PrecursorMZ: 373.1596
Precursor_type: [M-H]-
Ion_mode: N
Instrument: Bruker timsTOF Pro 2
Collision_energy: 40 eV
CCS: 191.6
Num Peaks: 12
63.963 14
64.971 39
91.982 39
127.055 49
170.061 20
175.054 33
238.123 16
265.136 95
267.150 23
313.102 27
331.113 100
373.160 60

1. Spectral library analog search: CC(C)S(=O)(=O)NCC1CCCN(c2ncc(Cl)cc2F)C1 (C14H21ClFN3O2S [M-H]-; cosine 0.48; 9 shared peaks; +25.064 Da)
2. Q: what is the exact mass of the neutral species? 374.1664
3. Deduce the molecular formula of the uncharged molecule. C20H26N2O3S
4. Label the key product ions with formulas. 331.113 C17H19N2O3S-, 265.136 C17H17N2O-, 175.054 C6H11N2O2S-, 91.982 CH2NO2S-, 64.971 HO2S-
5. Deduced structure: CC(C)S(=O)(=O)NCC1CCCN(C(=O)c2cccc3ccccc23)C1
